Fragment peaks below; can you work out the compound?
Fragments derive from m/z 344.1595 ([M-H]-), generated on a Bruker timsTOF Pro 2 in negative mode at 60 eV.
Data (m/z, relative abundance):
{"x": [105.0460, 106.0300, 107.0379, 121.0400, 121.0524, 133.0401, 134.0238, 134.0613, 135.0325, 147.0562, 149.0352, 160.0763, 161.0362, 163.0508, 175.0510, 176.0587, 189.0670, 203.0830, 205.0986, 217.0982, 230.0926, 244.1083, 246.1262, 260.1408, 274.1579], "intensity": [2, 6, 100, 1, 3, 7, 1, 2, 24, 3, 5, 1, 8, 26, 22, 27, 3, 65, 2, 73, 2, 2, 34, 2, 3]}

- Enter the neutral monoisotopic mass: 345.1664
- formula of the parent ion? C16H21F3N3O2-
- Give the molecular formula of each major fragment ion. 246.1262 C13H16N3O2-; 217.0982 C12H13N2O2-; 203.0830 C11H11N2O2-; 176.0587 C9H8N2O2-; 107.0379 C6H5NO-
- Determine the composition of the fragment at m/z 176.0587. C9H8N2O2-
- Determine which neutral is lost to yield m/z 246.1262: C3H5F3
- Top-ranked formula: C16H22F3N3O2
- What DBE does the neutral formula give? 6
- What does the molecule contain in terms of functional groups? amide, tertiary amine, pyridine, pyrrolidine, trifluoromethyl
- Top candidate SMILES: CCN(CC1CCN(C(=O)c2c[nH]c(=O)cc2C)C1)CC(F)(F)F
